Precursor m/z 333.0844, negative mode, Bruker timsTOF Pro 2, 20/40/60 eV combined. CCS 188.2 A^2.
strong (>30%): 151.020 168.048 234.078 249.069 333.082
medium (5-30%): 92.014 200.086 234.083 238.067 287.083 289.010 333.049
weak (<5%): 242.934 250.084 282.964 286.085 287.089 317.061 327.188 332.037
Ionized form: [M-H]-
Give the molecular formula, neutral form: C14H14F4N2O3
Which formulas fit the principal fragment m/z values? 287.083 C13H11F4N2O-; 249.069 C12H10FN2O3-; 238.067 C12H10F2NO2-; 151.020 C8H4FO2-; 92.014 C5H2NO-
Tentative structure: NC(=O)C1CN(C(=O)COc2ccc(F)cc2)CC1C(F)(F)F
